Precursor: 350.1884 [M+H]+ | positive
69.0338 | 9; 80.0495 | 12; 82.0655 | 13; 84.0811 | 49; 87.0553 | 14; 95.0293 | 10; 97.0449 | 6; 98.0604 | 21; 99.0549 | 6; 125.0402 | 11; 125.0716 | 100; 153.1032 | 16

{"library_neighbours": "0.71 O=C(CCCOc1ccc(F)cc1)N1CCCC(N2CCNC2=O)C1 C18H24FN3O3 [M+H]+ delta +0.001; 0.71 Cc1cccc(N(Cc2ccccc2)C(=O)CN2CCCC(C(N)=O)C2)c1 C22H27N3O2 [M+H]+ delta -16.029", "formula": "C18H24FN3O3", "fragments": "125.0402 C7H6FO+; 98.0604 C5H8NO+; 95.0293 C6H4F+; 87.0553 C3H7N2O+; 84.0811 C5H10N+; 82.0655 C5H8N+; 80.0495 C5H6N+; 69.0338 C4H5O+", "diagnostic_ions": "84.0811 = tetrahydropyridinium (piperidine type)", "smiles": "O=C(CCCOc1ccc(F)cc1)N1CCC(N2CCNC2=O)CC1", "instrument": "Bruker timsTOF Pro 2", "collision_energy": "60 eV", "ccs": "182.0"}
